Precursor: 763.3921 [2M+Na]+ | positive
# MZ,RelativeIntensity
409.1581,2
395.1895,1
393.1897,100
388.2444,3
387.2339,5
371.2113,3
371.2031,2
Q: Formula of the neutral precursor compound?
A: C20H26N4O3
Q: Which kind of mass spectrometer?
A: Bruker timsTOF Pro 2
Q: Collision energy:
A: 20 eV
Q: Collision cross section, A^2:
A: 276.8
